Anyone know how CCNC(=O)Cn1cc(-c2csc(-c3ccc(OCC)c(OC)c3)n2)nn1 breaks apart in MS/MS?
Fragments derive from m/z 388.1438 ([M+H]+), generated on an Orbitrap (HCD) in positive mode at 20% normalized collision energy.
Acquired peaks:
(58.0650, 2.4) [C3H8N+] (86.0600, 11.8) [C4H8NO+] (87.0678, 4.2) [C4H9NO+] (183.0587, 10.5) (195.0477, 2.7) (248.0740, 24.3)
(273.0694, 6.7) (274.0773, 8.9) (275.0852, 6.6) (276.0690, 3.6) (277.1006, 11.5) (287.0851, 9.8)
(303.1161, 8.0) (305.0955, 100.0) (315.0798, 20.4) (332.1432, 3.3) (360.1371, 35.8) (388.1433, 7.3) [C18H22N5O3S+]
